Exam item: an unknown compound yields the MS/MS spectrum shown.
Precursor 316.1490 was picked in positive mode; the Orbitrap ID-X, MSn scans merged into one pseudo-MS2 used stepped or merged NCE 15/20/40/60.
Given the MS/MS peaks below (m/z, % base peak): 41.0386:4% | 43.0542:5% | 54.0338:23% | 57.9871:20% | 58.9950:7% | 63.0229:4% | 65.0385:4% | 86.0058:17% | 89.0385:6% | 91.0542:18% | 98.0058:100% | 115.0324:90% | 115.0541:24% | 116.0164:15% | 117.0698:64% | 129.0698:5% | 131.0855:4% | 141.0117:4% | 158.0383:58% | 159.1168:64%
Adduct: [M+H]+
Formula: C17H21N3OS
Smiles: C1CC(C)(C)c2ccccc2C1NC(=O)NCc1nccs1
